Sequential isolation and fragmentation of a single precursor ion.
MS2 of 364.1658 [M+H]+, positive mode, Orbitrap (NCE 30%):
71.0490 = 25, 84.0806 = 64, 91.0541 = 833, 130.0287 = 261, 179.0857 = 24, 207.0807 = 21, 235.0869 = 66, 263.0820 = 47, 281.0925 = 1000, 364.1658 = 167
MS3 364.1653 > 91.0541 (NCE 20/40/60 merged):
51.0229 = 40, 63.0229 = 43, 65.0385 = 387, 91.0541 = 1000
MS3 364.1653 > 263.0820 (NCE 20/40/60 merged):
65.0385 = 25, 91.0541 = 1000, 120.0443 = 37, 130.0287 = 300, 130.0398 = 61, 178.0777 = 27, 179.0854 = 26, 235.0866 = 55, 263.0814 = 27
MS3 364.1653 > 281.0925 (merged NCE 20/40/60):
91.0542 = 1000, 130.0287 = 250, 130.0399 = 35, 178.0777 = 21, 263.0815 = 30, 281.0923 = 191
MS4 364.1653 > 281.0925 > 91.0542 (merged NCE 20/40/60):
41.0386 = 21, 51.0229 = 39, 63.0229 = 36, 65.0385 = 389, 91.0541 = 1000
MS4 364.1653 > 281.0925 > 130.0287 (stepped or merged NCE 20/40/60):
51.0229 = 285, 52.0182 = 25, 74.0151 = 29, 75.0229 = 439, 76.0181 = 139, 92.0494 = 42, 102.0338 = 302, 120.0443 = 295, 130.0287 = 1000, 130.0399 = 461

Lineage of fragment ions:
C21H22N3O3+ -(C14H15N3O3)-> C7H7+
C21H22N3O3+ -(C5H11NO)-> C16H11N2O2+
FORMULA	C21H21N3O3
SMILES	CN(C(=O)c1nn(Cc2ccccc2)c(=O)c2ccccc12)C1CCOC1
